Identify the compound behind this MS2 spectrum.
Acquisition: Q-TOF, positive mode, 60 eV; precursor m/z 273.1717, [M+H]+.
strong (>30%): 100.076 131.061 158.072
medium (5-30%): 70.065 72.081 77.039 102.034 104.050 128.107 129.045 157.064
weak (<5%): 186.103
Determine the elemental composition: C15H20N4O. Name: N-[3-(morpholin-4-yl)propyl]quinazolin-4-amine. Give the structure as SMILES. c1ccc2c(NCCCN3CCOCC3)ncnc2c1.
